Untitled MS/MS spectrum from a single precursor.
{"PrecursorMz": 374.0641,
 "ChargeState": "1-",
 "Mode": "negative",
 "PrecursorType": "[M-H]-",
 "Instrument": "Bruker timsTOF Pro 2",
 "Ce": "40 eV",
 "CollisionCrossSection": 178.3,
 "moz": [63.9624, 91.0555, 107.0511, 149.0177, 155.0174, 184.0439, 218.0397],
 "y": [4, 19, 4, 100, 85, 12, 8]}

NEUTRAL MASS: 375.0711
PRECURSOR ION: C17H16N3O3S2-
FRAGMENTS: 155.0174 C7H7O2S-, 149.0177 C7H5N2S-, 91.0555 C7H7-
FORMULA: C17H17N3O3S2
SMILES: Cc1ccc(S(=O)(=O)N(C)CC(=O)Nc2nc3ccccc3s2)cc1
